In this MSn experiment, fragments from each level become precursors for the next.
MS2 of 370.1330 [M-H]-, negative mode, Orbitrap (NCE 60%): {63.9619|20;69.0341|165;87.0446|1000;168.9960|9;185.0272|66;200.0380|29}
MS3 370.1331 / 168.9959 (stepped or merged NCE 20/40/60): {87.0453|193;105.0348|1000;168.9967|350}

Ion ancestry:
C17H24NO6S-, minus C10H19NO3 gives C7H5O3S-
State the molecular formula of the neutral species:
C17H25NO6S
Structure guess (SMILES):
COCc1cccc(S(=O)(=O)N2CCC(O)(C(C)(C)C(=O)O)CC2)c1
What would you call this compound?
2-{4-hydroxy-1-[3-(methoxymethyl)benzenesulfonyl]piperidin-4-yl}-2-methylpropanoic acid
